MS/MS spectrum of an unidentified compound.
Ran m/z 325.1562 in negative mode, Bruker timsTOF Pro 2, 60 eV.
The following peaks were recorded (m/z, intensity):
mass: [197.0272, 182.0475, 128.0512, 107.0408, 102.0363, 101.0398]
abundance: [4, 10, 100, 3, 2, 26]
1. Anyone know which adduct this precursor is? [M-H]-
2. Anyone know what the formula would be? C19H22N2O3
3. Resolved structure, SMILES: c1ccc(C(=O)N2CCCC(C(C)(C)C(=O)O)C2)c2ccncc12
